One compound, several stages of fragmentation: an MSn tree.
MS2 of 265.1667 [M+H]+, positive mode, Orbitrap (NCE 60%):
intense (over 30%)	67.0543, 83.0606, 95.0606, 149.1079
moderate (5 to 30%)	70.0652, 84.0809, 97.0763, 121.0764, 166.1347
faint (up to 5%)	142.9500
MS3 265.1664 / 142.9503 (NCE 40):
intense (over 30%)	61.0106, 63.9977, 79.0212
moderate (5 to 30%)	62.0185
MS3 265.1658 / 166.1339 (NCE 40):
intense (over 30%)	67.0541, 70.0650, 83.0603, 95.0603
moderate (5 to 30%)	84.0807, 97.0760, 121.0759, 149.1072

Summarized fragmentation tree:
C13H21N4O2+, minus C4H5NO2 gives C9H16N3+
FORMULA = C13H20N4O2
NAME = N-{2-[2-(1-methyl-1H-pyrazol-5-yl)piperidin-1-yl]-2-oxoethyl}acetamide
SMILES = CC(=O)NCC(=O)N1CCCCC1c1ccnn1C
